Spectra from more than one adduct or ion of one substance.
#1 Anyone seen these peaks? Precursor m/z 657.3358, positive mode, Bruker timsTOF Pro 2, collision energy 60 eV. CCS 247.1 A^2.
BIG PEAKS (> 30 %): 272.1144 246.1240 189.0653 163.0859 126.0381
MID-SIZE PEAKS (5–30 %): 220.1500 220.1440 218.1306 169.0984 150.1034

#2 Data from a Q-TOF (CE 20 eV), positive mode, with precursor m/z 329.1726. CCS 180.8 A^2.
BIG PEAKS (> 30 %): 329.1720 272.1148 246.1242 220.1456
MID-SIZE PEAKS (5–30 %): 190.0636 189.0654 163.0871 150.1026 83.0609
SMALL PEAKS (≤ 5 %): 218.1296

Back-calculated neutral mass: 328.1643 from 657.3358 as [2M+H]+; 328.1653 from 329.1726 as [M+H]+.
1. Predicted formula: C16H20N6O2
2. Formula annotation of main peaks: from the [2M+H]+ precursor, 218.1306 C12H16N3O+, 169.0984 C8H13N2O2+, 150.1034 C8H12N3+
3. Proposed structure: Cn1ccnc1C1C(C(=O)Nc2cn[nH]c2)CCC(=O)N1C1CC1
4. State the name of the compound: (2S,3S)-1-cyclopropyl-2-(1-methyl-1H-imidazol-2-yl)-6-oxo-N-(1H-pyrazol-4-yl)piperidine-3-carboxamide
